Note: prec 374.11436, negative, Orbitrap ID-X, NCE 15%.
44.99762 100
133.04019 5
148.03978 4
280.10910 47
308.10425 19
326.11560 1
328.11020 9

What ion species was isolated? [M+HCOO]-
Which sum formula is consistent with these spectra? C17H16FN3O3
Functional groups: amide, benzene ring, furan, pyrazole, aryl fluoride
Elucidated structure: c1ccc(F)c(OCC(=O)NCCn2cc(-c3ccoc3)cn2)c1
